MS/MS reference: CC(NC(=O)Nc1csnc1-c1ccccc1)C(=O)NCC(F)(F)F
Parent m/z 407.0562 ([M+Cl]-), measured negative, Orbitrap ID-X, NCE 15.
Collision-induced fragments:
|mz|Intensity|label|
|:-:|:-:|:-:|
|371.079|100.0|C15H14F3N4O2S-|
|169.059|71.6|C5H8F3N2O-|
|195.038|27.4||
|407.057|7.7||
|205.035|2.8||
